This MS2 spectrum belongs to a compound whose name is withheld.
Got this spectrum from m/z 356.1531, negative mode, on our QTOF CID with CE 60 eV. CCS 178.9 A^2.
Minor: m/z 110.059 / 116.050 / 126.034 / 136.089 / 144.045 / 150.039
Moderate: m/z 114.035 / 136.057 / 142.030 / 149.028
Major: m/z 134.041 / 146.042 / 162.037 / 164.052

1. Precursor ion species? [M-H]-
2. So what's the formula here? C18H20FN5O2
3. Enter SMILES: O=C1CC(C(=O)NCc2nnc3n2CCCCC3)c2ccc(F)cc2N1
